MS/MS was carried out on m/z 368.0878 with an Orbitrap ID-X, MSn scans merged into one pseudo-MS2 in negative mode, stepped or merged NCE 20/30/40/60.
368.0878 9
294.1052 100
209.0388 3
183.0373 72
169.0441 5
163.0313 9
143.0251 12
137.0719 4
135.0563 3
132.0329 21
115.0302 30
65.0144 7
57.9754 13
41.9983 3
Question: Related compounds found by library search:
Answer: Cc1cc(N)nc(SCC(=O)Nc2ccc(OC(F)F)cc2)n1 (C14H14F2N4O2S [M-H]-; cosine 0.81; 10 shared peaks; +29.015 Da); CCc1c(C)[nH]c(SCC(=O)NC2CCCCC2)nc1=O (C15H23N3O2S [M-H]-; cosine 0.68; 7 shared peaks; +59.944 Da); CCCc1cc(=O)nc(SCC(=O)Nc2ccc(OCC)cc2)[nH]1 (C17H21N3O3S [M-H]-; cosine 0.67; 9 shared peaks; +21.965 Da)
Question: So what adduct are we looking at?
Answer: [M-H]-
Question: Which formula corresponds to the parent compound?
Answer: C16H17F2N3O3S
Question: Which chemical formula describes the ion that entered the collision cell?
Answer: C16H16F2N3O3S-
Question: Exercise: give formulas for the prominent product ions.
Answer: 209.0388 C9H9N2O2S-; 169.0441 C7H9N2OS-; 137.0719 C7H9N2O-; 135.0563 C7H7N2O-; 65.0144 C3HN2-; 57.9754 CNS-; 41.9983 CNO-
Question: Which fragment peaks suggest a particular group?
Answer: 41.9983 = cyanate
Question: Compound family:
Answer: Benzenoids > Benzene and substituted derivatives > Anilides
Question: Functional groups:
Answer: amide, thioether, benzene ring, pyrimidine
Question: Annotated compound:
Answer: MMP-9-IN-1
Question: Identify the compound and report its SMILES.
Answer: CCCc1cc(=O)[nH]c(SCC(=O)Nc2ccc(OC(F)F)cc2)n1
